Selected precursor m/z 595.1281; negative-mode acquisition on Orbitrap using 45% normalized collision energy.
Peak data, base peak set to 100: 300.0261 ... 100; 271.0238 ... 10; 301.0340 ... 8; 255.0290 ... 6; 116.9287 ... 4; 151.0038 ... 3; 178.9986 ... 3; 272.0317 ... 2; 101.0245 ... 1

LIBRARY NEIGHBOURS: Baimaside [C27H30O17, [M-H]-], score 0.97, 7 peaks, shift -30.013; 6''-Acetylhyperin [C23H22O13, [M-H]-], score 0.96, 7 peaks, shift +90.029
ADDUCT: [M-H]-
FORMULA: C26H28O16
DIAGNOSTIC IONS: 151.0038 = flavonoid A-ring RDA ion (1,3A-)
SMILES: O=c1c(OC2OC(CO)C(O)C(O)C2OC2OCC(O)(CO)C2O)c(-c2ccc(O)c(O)c2)oc2cc(O)cc(O)c12
